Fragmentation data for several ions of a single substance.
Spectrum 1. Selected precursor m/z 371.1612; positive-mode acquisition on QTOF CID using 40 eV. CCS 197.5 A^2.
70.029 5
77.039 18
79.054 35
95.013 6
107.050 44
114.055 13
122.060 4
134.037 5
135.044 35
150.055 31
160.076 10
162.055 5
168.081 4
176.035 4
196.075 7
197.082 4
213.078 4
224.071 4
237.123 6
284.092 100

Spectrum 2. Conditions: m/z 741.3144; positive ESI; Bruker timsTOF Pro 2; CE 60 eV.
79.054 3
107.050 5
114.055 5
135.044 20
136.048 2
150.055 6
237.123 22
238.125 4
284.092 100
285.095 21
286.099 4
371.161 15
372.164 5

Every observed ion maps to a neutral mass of 370.1539 from 371.1612 as [M+H]+; 370.1536 from 741.3144 as [2M+H]+.
Deduce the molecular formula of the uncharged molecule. C20H22N2O5
Which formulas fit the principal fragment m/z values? from the [M+H]+ precursor, 284.092 C16H14NO4+, 150.055 C8H8NO2+, 135.044 C8H7O2+, 107.050 C7H7O+, 79.054 C6H7+
Q: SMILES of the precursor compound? COc1ccc(C(=O)N2CCOCC2)cc1NC(=O)C1CC1c1ccco1
